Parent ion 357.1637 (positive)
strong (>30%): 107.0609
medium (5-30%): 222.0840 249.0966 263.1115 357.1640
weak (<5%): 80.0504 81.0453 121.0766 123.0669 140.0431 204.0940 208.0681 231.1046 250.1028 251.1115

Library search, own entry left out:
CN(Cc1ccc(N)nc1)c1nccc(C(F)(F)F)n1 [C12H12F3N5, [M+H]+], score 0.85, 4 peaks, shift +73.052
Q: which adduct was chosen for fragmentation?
[M+H]+
Which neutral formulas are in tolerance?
C15H27F2O5P (0.0 ppm), C16H27ClF2O4 (-0.5 ppm), C18H18F2N6 (+0.9 ppm), C12H21ClN10O (-6.8 ppm), C11H23F2N6O3P (+7.6 ppm); 72 CHNOPSFCl formulas within 10 ppm
Write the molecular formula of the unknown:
C18H18F2N6
Predicted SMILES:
c1c(CN2CCn3c(Cc4cccc(F)c4F)nnc3C2)cnn1C=C
MS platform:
Bruker timsTOF Pro 2
Energy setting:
40 eV
Collision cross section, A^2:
185.3
